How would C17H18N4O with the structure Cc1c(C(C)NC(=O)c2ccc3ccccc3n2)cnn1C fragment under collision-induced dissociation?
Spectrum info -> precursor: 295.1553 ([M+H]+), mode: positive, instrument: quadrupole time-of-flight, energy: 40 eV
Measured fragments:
Big peaks [> 30 %]: 123.0923 | Mid-size peaks [5–30 %]: 128.0505 / 166.0983 | Small peaks [≤ 5 %]: 82.0664 / 97.0769 / 130.0662
CCS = 178.3
